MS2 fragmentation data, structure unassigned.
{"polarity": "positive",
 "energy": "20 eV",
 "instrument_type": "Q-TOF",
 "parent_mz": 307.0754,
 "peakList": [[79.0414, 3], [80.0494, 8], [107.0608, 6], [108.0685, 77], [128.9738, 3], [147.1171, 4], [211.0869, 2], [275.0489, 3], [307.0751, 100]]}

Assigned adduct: [M+H]+. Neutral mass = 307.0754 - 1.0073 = 306.0681 Da.
With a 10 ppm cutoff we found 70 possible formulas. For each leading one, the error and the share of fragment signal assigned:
C14H14N2O4S +2.3 ppm, 97%
C12H16F2N2OS2 +3.0 ppm, 95%
C16H16Cl2N2 -3.0 ppm, 92%
C10H13F2N4O3P -4.0 ppm, 97%
C11H13ClF2N4O2 -4.5 ppm, 97%
Rather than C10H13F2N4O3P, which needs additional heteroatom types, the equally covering C14H14N2O4S is selected (+2.3 ppm, RDBE 9).
With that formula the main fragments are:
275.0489 C13H11N2O3S+, loss of methanol (CH4O)
108.0685 C6H8N2+, loss of C8H7O4S
107.0608 C6H7N2+, loss of C8H8O4S
80.0494 C5H6N+, loss of C9H9NO4S
79.0414 C5H5N+, loss of C9H10NO4S
Matched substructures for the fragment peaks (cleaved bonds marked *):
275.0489 *C(=O)c1cccc(S(=O)(=O)N(C)c2ccccn2)c1
108.0685 *N(C)c1ccccn1
107.0608 *N(C)c1ccccn1
80.0494 *c1ccccn1
Conclusion: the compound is COC(=O)c1cccc(S(=O)(=O)N(C)c2ccccn2)c1, formula C14H14N2O4S.
